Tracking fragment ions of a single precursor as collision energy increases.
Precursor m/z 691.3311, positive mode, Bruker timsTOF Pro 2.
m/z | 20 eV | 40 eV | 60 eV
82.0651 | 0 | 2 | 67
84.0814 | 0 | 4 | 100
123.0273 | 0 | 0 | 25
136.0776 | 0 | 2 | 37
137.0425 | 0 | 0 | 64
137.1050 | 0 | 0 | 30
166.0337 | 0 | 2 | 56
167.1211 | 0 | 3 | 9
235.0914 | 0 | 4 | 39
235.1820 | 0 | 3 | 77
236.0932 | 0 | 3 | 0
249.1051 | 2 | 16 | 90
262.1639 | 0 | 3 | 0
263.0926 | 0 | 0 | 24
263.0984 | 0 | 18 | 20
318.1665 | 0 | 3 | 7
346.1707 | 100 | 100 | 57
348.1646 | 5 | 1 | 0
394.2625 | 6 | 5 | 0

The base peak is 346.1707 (C17H24N5OS+) when the collision energy is low and 84.0814 (C5H10N+) when it is high.
Q: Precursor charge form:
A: [2M+H]+
Q: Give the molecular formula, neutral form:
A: C17H23N5OS
Q: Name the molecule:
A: 4-{5-methyl-4-[2-(thiophen-3-yl)pyrrolidine-1-carbonyl]-1H-1,2,3-triazol-1-yl}piperidine
Q: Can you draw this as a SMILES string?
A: Cc1c(C(=O)N2CCCC2c2ccsc2)nnn1C1CCNCC1
